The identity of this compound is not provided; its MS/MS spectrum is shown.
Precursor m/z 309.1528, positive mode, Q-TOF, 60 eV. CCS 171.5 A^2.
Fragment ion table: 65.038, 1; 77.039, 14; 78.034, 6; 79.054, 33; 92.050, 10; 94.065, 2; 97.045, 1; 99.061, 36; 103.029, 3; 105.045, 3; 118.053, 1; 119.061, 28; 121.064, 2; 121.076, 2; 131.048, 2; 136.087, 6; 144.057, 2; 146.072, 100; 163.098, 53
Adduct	[M+H]+
Formula	C15H18F2N4O
Smiles	Cc1[nH]c2ncnc(NC(=O)C3CCC(F)(F)CC3)c2c1C
Name	N-{5,6-dimethyl-7H-pyrrolo[2,3-d]pyrimidin-4-yl}-4,4-difluorocyclohexane-1-carboxamide
